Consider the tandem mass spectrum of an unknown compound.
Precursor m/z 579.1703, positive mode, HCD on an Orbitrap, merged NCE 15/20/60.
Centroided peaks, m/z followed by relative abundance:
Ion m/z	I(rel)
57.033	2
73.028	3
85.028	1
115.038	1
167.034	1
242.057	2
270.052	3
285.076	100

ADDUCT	[M+H]+
FORMULA	C27H30O14
CLASS	Flavonoids
GROUPS	phenol, alcohol, methoxy, glycoside, benzene ring
SMILES	OC1C(Oc2cc(OC)cc3oc(-c4ccc(O)cc4)cc(=O)c23)OC(COC2OCC(O)C(O)C2O)C(O)C1O
NAME	Yuankanin
